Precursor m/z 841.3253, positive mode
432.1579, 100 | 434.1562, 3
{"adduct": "[2M+Na]+", "formula": "C19H27N3O5S", "instrument": "Bruker timsTOF Pro 2", "collision_energy": "20/40/60 eV combined", "ccs": "279.2"}
